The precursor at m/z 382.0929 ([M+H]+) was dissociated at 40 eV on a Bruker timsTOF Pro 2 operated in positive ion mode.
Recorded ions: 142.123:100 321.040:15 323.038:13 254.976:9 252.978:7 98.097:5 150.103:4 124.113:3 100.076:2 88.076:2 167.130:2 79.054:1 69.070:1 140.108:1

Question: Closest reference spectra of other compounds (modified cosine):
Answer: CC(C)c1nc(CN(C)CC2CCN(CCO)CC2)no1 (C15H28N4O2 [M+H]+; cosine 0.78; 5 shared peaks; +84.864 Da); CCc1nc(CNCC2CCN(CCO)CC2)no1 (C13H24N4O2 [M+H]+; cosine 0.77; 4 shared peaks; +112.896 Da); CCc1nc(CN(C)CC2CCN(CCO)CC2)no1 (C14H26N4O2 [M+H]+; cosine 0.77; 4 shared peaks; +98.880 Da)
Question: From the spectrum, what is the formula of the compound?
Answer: C17H21BrFN3O
Question: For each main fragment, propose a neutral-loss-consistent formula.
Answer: 321.040 C15H15BrFN2+; 252.978 C10H7BrFN2+; 142.123 C8H16NO+; 124.113 C8H14N+; 98.097 C6H12N+
Question: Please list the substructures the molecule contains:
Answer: alcohol; tertiary amine; benzene ring; pyridine; piperidine; aryl fluoride; aryl bromide
Question: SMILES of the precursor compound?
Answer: OCCN1CCC(CNc2ccc3cc(Br)c(F)cc3n2)CC1
